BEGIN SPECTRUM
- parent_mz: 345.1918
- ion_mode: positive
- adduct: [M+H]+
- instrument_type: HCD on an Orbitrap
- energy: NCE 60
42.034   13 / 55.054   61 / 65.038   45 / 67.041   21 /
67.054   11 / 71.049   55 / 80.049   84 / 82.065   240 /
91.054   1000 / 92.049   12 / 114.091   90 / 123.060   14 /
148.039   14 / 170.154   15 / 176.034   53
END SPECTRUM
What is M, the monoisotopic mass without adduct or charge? 344.1848. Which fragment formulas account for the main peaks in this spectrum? 114.091 C6H12NO+; 91.054 C7H7+; 82.065 C5H8N+. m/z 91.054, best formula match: C7H7+. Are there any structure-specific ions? 91.054 = benzyl/tropylium. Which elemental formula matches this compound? C18H24N4O3. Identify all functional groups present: methoxy; urea; benzene ring; pyrrolidine; pyrazole. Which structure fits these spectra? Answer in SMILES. COCC1CC(OC)CN1C(=O)Nc1cnn(Cc2ccccc2)c1.
